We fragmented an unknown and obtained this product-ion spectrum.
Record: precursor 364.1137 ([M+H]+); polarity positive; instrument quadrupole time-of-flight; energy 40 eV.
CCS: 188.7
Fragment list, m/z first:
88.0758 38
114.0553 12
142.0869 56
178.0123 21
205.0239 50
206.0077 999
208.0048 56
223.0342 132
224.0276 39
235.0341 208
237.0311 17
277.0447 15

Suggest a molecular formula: C17H18FN3O3S
Canonical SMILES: O=C(NCCC(=O)N1CCOCC1)c1csc(-c2ccccc2F)n1
Give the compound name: 2-(2-fluorophenyl)-N-[3-(morpholin-4-yl)-3-oxopropyl]-1,3-thiazole-4-carboxamide
